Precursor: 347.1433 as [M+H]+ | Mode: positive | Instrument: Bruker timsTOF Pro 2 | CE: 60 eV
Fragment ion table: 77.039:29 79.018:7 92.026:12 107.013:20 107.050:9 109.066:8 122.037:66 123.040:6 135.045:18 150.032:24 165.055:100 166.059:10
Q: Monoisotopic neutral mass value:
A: 346.1351
Q: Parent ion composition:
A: C18H23N2O3S+
Q: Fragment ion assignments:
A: 165.055 C9H9O3+; 135.045 C8H7O2+; 122.037 C7H6O2+; 92.026 C6H4O+; 77.039 C6H5+
Q: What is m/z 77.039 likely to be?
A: C6H5+
Q: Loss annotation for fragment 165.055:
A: C9H14N2S
Q: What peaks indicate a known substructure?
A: 135.045 = methylenedioxybenzyl or methoxybenzoyl, 77.039 = phenyl
Q: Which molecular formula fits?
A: C18H22N2O3S
Q: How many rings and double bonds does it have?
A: 9
Q: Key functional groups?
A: amide; methoxy; benzene ring; piperidine; thiazole
Q: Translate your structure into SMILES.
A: COc1ccc(C(=O)N2CCCC(c3nc(C)cs3)C2)c(OC)c1
